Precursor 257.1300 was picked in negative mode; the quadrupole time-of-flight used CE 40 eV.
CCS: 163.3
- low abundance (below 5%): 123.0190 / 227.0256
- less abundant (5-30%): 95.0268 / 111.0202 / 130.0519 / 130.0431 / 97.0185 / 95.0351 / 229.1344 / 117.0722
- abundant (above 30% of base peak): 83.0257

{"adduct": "[M-H]-", "candidate_formulas": "C15H18N2O2 (+1.7 ppm), C12H22ClF3 (+4.1 ppm), C13H23O3P (-4.7 ppm), C10H19ClN6 (+5.1 ppm); 13 CHNOPSFCl formulas within 10 ppm", "formula": "C15H18N2O2", "groups": "amide; benzene ring", "smiles": "CC(C)C(CC(=O)Nc1cnoc1)c1ccccc1"}
